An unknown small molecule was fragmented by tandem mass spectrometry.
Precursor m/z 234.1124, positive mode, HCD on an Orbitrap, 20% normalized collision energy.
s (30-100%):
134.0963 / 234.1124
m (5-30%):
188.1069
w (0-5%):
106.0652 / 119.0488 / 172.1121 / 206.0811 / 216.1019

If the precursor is [M+H]+, then M = 234.1124 - 1.0073 = 233.1051 Da.
Considering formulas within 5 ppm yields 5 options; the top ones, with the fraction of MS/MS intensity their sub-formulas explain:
C13H15NO3 -0.3 ppm, 100%
C11H17F2NS +0.6 ppm, 82%
C6H15N7OS -3.2 ppm, 0%
C8H16ClN5O +3.4 ppm, 0%
C7H16N5O2P +4.1 ppm, 77%
Assigning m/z 188.1069 as C12H14NO+ works for C13H15NO3; the same peak has no subformula in C11H17F2NS.
Formula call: C13H15NO3 | -0.3 ppm | RDBE 7
Breaking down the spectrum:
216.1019 C13H14NO2+, loss of water (H2O)
188.1069 C12H14NO+, loss of formic acid (or H2O + CO) (CH2O2)
134.0963 C9H12N+, loss of C4H4O3
Cleavage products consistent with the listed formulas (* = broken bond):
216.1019 *C(=O)C1CC(=O)N(c2ccccc2CC)C1
188.1069 *C1CC(=O)N(c2ccccc2CC)C1
134.0963 *CN(*)c1ccccc1CC
The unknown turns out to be 1-(2-ethylphenyl)-5-oxopyrrolidine-3-carboxylic acid; its formula is C13H15NO3 and its SMILES is CCc1ccccc1N1CC(C(=O)O)CC1=O.
